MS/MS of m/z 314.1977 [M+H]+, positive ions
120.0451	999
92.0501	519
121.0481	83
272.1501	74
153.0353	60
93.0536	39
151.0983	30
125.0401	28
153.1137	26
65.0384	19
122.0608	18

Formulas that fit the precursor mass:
C17H23N5O (+0.5 ppm), C16H28ClN3O (-5.3 ppm), C11H28ClN5O3 (+7.5 ppm); 18 CHNOPSFCl formulas within 10 ppm
What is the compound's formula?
C17H23N5O
Which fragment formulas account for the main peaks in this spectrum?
120.0451 C7H6NO+, 92.0501 C6H6N+
What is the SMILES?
Cc1ncccc1C(=O)N1CCCC(c2nncn2C(C)C)C1
Instrument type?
Bruker timsTOF Pro 2
Which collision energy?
40 eV
CCS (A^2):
174.6
